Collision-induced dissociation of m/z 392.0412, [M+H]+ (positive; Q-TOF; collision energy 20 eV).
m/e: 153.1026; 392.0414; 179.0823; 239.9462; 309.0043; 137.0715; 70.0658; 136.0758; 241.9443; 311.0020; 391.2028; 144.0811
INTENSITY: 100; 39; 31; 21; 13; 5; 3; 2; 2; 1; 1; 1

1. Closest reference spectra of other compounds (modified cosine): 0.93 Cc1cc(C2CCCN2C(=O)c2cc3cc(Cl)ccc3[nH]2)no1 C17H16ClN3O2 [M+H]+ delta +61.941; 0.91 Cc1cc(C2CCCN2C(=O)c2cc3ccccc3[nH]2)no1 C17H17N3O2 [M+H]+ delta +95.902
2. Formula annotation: C17H15BrFN3O2
3. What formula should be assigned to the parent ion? C17H16BrFN3O2+
4. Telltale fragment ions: 70.0658 = pyrrolinium (proline/pyrrolidine immonium)
5. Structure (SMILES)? Cc1cc(C2CCCN2C(=O)c2cc3c(F)cc(Br)cc3[nH]2)no1
